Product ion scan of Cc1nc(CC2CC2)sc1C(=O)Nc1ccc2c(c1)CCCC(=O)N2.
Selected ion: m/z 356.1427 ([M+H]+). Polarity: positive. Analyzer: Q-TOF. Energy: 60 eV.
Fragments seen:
<mz>70.9959 72.0036 85.0112 112.0226 113.0298 115.0550 117.0582 121.0769 130.0659 132.0688 132.0815 138.0378 139.0458 140.0172 147.0559 147.0926 152.0537 176.0948 185.0709 204.0483</mz>
<i>96 154 108 999 775 94 126 252 214 94 396 149 280 141 221 356 81 91 83 110</i>
<annotation>"" "" "" "C5H6NS+" "C5H7NS+" "C9H7+" "C8H7N+" "C7H9N2+" "C9H8N+" "C8H8N2+" "C9H10N+" "C7H8NS+" "C7H9NS+" "C6H6NOS+" "C8H7N2O+" "C9H11N2+" "C8H10NS+" "C10H12N2O+" "C11H9N2O+" ""</annotation>
Collision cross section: 192.7
